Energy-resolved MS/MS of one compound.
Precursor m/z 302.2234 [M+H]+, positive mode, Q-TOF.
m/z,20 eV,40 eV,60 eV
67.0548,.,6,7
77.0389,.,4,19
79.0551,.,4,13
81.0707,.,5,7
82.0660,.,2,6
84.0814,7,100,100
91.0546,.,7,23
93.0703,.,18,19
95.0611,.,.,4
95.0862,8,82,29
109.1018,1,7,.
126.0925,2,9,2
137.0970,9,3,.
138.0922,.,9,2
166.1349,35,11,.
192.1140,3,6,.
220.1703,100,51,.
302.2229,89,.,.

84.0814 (C5H10N+) becomes the base peak at high energy, while 220.1703 (C14H22NO+) holds that role at low energy.
- Major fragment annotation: 220.1703 C14H22NO+; 166.1349 C9H16N3+; 95.0862 C7H11+; 93.0703 C7H9+; 91.0546 C7H7+; 84.0814 C5H10N+; 79.0551 C6H7+; 77.0389 C6H5+
- So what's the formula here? C18H27N3O
- SMILES: Cc1cnn(CC2CCCN2C(=O)CC(C2CC2)C2CC2)c1
